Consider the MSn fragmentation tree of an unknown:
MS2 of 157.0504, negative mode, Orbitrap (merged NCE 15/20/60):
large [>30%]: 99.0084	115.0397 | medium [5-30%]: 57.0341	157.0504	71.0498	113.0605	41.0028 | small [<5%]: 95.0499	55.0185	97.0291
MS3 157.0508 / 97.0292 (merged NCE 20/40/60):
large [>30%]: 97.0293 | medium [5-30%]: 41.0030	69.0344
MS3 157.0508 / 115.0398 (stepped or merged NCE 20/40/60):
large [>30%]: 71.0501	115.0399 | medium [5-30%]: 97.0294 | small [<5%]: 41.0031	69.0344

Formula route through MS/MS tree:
C7H9O4-, minus C2H4O2 gives C5H5O2-
C7H9O4-, minus C2H2O gives C5H7O3-
Adduct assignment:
[M-H]-
Molecular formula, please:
C7H10O4
Class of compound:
Medium-chain keto acids and derivatives
Structure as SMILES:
C(=O)(CCC(=O)O)CC(C)=O
Name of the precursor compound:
4,6-DIOXOHEPTANOIC ACID
